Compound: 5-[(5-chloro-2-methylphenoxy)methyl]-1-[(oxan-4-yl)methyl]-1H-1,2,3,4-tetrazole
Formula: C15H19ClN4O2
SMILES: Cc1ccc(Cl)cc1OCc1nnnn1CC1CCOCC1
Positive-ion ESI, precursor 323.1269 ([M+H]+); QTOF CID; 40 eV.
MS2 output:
mz,intensity,formula
99.081,100,C6H11O+
81.071,51,C6H9+
155.027,48,C8H8ClO+
79.055,24,C6H7+
125.016,23,C7H6Cl+
69.071,16,C5H9+
142.019,7,
85.052,6,C2H5N4+
77.040,6,C6H5+
143.026,4,C7H8ClO+
107.050,3,C7H7O+
CCS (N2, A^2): 179.1
